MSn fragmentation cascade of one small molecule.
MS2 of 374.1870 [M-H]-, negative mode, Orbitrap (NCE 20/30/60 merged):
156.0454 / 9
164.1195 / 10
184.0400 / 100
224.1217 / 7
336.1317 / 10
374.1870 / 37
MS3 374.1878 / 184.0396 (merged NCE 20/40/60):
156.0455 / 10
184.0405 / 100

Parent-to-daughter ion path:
C23H24N3O2-, minus C12H18N2 gives C11H6NO2-
- Candidate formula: C23H25N3O2
- Canonical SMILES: c1ccc(CCN2CCN(C(=O)Cc3cc4ccccc4[nH]c3=O)CC2)cc1
